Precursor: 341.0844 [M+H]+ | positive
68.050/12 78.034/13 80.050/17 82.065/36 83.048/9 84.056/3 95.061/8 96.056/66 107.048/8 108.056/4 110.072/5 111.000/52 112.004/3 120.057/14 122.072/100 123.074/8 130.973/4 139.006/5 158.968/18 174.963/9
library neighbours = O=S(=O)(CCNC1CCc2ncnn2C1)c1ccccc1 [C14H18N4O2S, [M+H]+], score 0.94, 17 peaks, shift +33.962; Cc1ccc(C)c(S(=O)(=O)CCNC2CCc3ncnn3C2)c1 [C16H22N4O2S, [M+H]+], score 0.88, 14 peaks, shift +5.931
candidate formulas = C14H17ClN4O2S (+3.1 ppm), C13H18F2O6S (-6.2 ppm), C15H9F5N4 (+7.0 ppm), C11H13ClN8O3 (-8.2 ppm); 103 CHNOPSFCl formulas within 10 ppm
formula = C14H17ClN4O2S
fragments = 174.963 C6H4ClO2S+; 158.968 C6H4ClOS+; 122.072 C6H8N3+; 111.000 C6H4Cl+; 96.056 C4H6N3+; 95.061 C5H7N2+; 82.065 C5H8N+; 68.050 C4H6N+
rdbe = 8
name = N-[2-(4-chlorobenzenesulfonyl)ethyl]-5H,6H,7H,8H-[1,2,4]triazolo[1,5-a]pyridin-6-amine
smiles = O=S(=O)(CCNC1CCc2ncnn2C1)c1ccc(Cl)cc1
instrument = Bruker timsTOF Pro 2
collision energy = 60 eV
ccs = 174.7
